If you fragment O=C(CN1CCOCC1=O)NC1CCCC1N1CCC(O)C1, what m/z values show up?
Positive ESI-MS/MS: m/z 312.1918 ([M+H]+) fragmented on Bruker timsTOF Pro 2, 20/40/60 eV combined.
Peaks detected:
67.055 4
84.081 7
86.060 40
114.056 49
142.051 28
154.124 8
225.124 42
312.192 100
